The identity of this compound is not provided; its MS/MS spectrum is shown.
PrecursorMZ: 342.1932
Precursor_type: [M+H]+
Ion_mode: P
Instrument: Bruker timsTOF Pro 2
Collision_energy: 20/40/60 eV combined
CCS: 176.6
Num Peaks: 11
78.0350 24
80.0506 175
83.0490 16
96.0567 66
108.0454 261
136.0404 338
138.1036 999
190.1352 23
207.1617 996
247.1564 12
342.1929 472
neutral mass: 341.1852
precursor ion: C18H24N5O2+
fragments: 207.1617 C11H19N4+, 138.1036 C7H12N3+, 136.0404 C7H6NO2+, 108.0454 C6H6NO+, 80.0506 C5H6N+
formula: C18H23N5O2
rdbe: 10
groups: amide; pyridine; pyrrolidine
smiles: O=C(Cn1ccccc1=O)N1CCCC1c1nnc2n1CCCCC2
